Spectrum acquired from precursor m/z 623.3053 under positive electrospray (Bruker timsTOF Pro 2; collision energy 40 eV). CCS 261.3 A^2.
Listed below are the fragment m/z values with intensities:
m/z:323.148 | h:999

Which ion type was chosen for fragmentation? [2M+Na]+
Mass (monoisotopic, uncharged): 300.1586
State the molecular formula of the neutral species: C16H20N4O2
What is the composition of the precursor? C32H40N8NaO4+
